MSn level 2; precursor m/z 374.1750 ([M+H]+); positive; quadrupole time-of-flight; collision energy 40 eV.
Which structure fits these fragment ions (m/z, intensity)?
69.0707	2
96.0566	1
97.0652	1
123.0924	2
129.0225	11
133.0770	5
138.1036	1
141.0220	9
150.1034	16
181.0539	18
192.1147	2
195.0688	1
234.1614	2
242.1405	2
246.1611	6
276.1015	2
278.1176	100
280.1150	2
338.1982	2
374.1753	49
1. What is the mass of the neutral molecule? 373.1669
2. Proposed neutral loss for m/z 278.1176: C6H8O
3. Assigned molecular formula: C19H24ClN5O
4. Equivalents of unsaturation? 10
5. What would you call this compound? N-{3-[1-(3-chloropyridin-4-yl)piperidin-3-yl]-1H-pyrazol-4-yl}cyclopentanecarboxamide
6. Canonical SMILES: O=C(Nc1c[nH]nc1C1CCCN(c2ccncc2Cl)C1)C1CCCC1
